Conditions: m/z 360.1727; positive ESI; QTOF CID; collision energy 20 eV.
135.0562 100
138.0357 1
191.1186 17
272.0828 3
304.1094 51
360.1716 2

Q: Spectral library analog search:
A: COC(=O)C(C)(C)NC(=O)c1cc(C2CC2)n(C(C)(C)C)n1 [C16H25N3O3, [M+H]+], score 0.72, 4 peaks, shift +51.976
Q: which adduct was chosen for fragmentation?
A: [M+H]+
Q: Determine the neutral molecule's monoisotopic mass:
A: 359.1645
Q: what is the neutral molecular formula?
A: C19H22FN3O3
Q: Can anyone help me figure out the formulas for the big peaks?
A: 304.1094 C15H15FN3O3+; 272.0828 C14H11FN3O2+
Q: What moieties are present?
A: ester; amide; methoxy; benzene ring; pyrazole; aryl fluoride
Q: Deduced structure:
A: c1(C(=O)OC)ccc(F)c(NC(=O)c2cc(C3CC3)n(C(C)(C)C)n2)c1
Q: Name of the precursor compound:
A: methyl 3-(1-tert-butyl-5-cyclopropyl-1H-pyrazole-3-amido)-4-fluorobenzoate
